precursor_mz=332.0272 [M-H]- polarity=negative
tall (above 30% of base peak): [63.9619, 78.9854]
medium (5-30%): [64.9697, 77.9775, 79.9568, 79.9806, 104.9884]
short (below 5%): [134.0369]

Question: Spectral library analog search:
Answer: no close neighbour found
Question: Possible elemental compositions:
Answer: C12H15NO6S2 (+1.2 ppm), C18H5F2N3O2 (-1.5 ppm), C14H17Cl2NO2S (-3.7 ppm), C21H7N3S (-4.8 ppm); 46 CHNOPSFCl formulas within 5 ppm
Question: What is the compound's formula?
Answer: C12H15NO6S2
Question: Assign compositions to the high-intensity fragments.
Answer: 79.9806 H2NO2S-; 78.9854 CH3O2S-; 63.9619 O2S-
Question: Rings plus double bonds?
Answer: 6
Question: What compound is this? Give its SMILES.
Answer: O=C(O)c1ccc(CS(=O)(=O)NC2CCS(=O)(=O)C2)cc1
Question: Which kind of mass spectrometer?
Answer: Orbitrap ID-X
Question: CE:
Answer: NCE 60%
